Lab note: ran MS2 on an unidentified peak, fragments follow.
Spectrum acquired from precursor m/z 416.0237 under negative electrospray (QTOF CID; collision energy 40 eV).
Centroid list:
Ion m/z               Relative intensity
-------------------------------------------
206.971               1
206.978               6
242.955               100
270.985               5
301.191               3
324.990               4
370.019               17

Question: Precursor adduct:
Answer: [M+HCOO]-
Question: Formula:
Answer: C15H15Cl2N3O2S
Question: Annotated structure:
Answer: NC(=O)C1(O)CCN(c2nc(-c3cccc(Cl)c3Cl)cs2)CC1
